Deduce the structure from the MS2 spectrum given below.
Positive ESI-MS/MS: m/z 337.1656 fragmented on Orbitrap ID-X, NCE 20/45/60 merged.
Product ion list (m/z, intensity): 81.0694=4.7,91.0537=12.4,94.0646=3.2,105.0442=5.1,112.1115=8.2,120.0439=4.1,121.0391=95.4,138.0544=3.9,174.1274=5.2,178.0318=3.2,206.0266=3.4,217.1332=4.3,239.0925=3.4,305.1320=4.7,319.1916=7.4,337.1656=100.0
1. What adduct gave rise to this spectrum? [M+H]+
2. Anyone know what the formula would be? C19H20N4O2
3. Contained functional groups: amide, benzene ring, pyridine
4. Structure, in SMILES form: CC(C)CCC(=O)Nc1ccccc1-c1nc(-c2ccncc2)no1
